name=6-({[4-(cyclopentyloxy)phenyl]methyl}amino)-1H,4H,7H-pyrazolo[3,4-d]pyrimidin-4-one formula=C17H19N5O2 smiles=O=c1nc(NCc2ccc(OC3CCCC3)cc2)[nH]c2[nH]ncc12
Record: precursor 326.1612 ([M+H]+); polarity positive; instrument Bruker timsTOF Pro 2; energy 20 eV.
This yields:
mass/charge;Height
107.050;100
164.058;20
175.113;31
326.161;36
Ion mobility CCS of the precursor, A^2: 183.3
